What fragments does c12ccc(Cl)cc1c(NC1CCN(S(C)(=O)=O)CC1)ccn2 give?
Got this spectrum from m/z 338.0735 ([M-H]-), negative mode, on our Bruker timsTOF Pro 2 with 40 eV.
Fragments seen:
(78.986, 7)
(176.026, 3)
(177.022, 14)
(188.014, 7)
(203.038, 30)
(260.097, 100)
